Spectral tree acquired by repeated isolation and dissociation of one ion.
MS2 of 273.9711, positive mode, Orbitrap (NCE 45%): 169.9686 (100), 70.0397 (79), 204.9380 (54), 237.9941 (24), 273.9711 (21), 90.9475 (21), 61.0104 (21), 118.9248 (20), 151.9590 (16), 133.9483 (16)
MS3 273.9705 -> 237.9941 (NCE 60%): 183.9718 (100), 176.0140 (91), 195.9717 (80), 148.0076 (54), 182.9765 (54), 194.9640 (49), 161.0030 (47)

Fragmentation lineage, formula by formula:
C10H7Cl3N3+ -(ClH)-> C10H6Cl2N3+
- Precursor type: [M+H]+
- Give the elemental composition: C10H6Cl3N3
- Compound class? Benzene and substituted derivatives / Halobenzenes
- Predicted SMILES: ClC(=Cn1cncn1)c1ccc(Cl)cc1Cl
- What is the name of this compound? Loreclezole
